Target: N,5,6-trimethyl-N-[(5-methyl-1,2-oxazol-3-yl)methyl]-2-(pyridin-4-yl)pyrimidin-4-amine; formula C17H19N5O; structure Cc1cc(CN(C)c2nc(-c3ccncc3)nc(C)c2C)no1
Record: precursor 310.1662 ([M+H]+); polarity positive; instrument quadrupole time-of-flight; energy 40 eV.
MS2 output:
79.0422 / 0.08 C5H5N+
96.0447 / 0.11 C5H6NO+
105.0453 / 0.29 C6H5N2+
109.0766 / 0.03 C6H9N2+
143.0605 / 0.08
170.0718 / 0.08 C10H8N3+
184.0872 / 0.34 C11H10N3+
185.0951 / 0.47
199.0975 / 0.09 C11H11N4+
199.1105 / 0.37
211.0986 / 0.07 C12H11N4+
213.1139 / 1.00 C12H13N4+
215.1286 / 0.24 C12H15N4+
225.1141 / 0.07 C13H13N4+
227.1295 / 0.30 C13H15N4+
252.1255 / 0.08 C14H14N5+
254.1399 / 0.09 C14H16N5+
280.1200 / 0.11 C15H14N5O+
310.1663 / 0.05 C17H20N5O+
